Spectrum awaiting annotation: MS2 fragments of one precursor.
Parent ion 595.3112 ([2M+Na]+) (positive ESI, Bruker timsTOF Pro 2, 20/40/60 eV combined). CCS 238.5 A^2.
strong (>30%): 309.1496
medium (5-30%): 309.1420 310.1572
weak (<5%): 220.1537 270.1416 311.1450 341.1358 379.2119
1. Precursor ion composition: C26H40F4N8NaO2+
2. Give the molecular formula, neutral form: C13H20F2N4O
3. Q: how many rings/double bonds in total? 5
4. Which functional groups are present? urea; piperidine; imidazole
5. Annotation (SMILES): CC1CCN(C(=O)NCCc2nccn2C(F)F)CC1
6. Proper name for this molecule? N-{2-[1-(difluoromethyl)-1H-imidazol-2-yl]ethyl}-4-methylpiperidine-1-carboxamide
